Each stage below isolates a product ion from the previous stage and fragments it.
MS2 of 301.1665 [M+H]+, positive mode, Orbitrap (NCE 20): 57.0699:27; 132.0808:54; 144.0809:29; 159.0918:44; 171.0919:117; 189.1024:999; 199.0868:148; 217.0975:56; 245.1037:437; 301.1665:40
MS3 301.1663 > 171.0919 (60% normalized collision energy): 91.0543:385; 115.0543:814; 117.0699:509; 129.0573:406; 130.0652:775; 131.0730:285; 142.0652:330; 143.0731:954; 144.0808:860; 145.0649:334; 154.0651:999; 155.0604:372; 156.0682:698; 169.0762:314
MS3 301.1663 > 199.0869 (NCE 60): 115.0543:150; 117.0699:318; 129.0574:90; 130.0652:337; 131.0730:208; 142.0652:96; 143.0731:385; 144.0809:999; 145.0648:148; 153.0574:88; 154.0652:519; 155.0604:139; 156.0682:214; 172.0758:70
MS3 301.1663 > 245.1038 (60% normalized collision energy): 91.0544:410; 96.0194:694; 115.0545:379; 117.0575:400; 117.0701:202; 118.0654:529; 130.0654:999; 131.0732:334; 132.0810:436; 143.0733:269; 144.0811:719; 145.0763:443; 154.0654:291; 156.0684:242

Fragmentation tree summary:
C16H21N4O2+ -(C4H8)-> C12H13N4O2+
What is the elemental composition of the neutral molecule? C16H20N4O2
Suggested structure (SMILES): c1c(C(=O)N2CC(CO)c3ccccc32)nnn1C(C)(C)C
